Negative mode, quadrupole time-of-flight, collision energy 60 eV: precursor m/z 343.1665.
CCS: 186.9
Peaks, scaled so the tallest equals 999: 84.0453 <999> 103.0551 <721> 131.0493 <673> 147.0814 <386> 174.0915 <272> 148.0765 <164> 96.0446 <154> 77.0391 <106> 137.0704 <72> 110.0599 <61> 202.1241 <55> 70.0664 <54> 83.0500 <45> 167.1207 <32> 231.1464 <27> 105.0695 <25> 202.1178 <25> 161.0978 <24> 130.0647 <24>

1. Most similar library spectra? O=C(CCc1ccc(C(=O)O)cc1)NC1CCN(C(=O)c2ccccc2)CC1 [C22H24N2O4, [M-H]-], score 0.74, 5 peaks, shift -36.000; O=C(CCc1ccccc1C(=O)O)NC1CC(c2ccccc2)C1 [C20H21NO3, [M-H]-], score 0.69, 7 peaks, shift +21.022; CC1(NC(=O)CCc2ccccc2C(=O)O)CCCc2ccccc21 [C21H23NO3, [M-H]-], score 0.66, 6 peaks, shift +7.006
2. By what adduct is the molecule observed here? [M-H]-
3. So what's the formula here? C19H24N2O4
4. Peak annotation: 131.0493 C9H7O-, 103.0551 C8H7-, 84.0453 C4H6NO-
5. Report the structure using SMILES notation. O=C(CCc1ccccc1C(=O)O)NC1CCN(C(=O)C2CC2)CC1
6. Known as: 2-{2-[(1-cyclopropanecarbonylpiperidin-4-yl)carbamoyl]ethyl}benzoic acid
